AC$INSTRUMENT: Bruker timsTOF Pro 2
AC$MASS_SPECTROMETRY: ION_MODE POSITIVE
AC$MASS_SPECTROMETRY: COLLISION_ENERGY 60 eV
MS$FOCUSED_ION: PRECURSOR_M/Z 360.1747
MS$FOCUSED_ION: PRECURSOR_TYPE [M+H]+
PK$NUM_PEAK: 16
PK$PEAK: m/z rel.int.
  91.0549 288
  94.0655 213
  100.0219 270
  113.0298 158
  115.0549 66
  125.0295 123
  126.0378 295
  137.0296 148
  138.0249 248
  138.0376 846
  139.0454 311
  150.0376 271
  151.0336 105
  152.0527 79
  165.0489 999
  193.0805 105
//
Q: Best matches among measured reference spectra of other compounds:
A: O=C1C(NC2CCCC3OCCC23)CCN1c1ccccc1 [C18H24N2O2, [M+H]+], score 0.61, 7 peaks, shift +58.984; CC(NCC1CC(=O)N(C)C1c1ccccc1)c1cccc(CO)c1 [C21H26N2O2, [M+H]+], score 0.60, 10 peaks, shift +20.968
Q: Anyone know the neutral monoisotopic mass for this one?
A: 359.1667
Q: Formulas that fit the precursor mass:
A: C12H25N9S2 (0.0 ppm), C14H28F2NO5P (+0.3 ppm), C19H25N3O2S (+1.9 ppm), C14H26ClN7S (+4.3 ppm), C12H30N3O5PS (+8.5 ppm); 65 CHNOPSFCl formulas within 10 ppm
Q: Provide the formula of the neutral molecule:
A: C19H25N3O2S
Q: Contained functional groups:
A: amide, tertiary amine, benzene ring, pyrrolidine, thiazole
Q: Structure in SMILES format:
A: CC(=O)NC1(c2nc(C)cs2)CCN(CCOc2cccc(C)c2)C1
